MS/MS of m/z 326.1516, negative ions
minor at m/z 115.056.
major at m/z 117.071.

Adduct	[M-H]-
Candidate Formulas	C10H23ClFN7O2 (+0.9 ppm), C18H21N3O3 (+1.8 ppm), C12H23F2N3O5 (-5.2 ppm), C10H26ClN7OS (-5.9 ppm), C18H24ClF2N (+7.2 ppm); 36 CHNOPSFCl formulas within 10 ppm
Formula	C18H21N3O3
Smiles	C(C)(C)n1ccc(C(=O)N2CC(C(=O)O)C(c3ccccc3)C2)n1
Instrument	Bruker timsTOF Pro 2
Collision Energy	40 eV
Ccs	191.0
